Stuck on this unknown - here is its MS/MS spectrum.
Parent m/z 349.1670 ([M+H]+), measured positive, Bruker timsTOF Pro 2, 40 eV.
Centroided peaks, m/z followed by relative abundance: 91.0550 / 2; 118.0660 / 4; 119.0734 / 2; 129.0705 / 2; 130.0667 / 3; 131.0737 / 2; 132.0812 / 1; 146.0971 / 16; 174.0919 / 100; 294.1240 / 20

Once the [M+H]+ adduct is accounted for, M = 349.1670 - 1.0073 = 348.1597 Da.
Of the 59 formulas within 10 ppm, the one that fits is C20H20N4O2 (+3.2 ppm, RDBE 13).
Main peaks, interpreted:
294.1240 C17H16N3O2+, loss of C3H5N
174.0919 C11H12NO+, loss of C9H9N3O
146.0971 C10H12N+, loss of C10H9N3O2
118.0660 C8H8N+, loss of C12H13N3O2
Give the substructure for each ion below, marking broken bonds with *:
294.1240 *C(=O)c1ccc(NCc2cccc(N3CCCC3=O)c2)nc1
174.0919 *Cc1cccc(N2CCCC2=O)c1
This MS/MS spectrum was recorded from C#CCNC(=O)c1ccc(NCc2cccc(N3CCCC3=O)c2)nc1, which has the formula C20H20N4O2.
